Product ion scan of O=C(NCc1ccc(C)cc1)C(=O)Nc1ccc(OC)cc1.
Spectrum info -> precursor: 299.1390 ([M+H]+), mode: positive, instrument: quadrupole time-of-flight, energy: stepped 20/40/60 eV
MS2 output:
| m/z | intensité | attribution |
| :-: | :-: | :-: |
| 77.039 | 117 | C6H5+ |
| 79.055 | 50 | C6H7+ |
| 105.070 | 999 | C8H9+ |
| 109.067 | 54 |  |
| 132.045 | 145 | C8H6NO+ |
| 136.083 | 74 |  |
| 162.056 | 765 | C9H8NO2+ |
| 164.070 | 71 | C9H10NO2+ |
| 166.081 | 67 |  |
| 179.080 | 110 |  |
| 180.076 | 51 |  |
| 197.097 | 57 |  |
| 207.070 | 65 |  |
| 207.076 | 68 | C10H11N2O3+ |
| 207.079 | 185 |  |
| 208.079 | 102 |  |
| 236.106 | 60 |  |
Collision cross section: 166.8
